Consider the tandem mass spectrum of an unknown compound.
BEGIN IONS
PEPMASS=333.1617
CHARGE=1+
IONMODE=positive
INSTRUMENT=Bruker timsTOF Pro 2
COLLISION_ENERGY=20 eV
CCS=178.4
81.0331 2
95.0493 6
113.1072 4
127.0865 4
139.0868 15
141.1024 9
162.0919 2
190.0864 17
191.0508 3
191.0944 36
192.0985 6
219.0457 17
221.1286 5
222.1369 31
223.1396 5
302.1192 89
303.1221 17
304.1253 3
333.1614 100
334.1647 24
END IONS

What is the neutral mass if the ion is [M+H]+? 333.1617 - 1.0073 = 332.1544 Da.
The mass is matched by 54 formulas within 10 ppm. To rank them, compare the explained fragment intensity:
C18H21FN2O3 +2.4 ppm, 81%
C9H23F2N6O3P +2.1 ppm, 74%
C8H19F3N8O3 +3.6 ppm, 68%
C11H21FN8OS +0.4 ppm, 64%
Assigned: C18H21FN2O3; ppm error +2.4; rings + double bonds 9.
Observed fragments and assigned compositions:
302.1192 C17H17FNO3+, loss of methylamine (CH5N)
219.0457 C12H8FO3+, loss of C6H14N2
191.0944 C11H13NO2+, loss of C7H9FNO
190.0864 C11H12NO2+, loss of C7H10FNO
141.1024 C7H13N2O+, loss of C11H9FO2
139.0868 C7H11N2O+, loss of C11H11FO2
95.0493 C6H7O+, loss of C12H15FN2O2
Fragment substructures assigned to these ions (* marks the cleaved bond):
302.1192 *C1CCCN(C(=O)c2ccc(COc3ccc(F)cc3)o2)C1
219.0457 *C(=O)c1ccc(COc2ccc(F)cc2)o1
191.0944 *Cc1ccc(C(=O)N2CCCC(*)C2)o1
190.0864 *Cc1ccc(C(=O)N2CCCC(*)C2)o1
This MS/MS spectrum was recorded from c1cc(OCc2ccc(C(=O)N3CCCC(NC)C3)o2)ccc1F, which has the formula C18H21FN2O3.
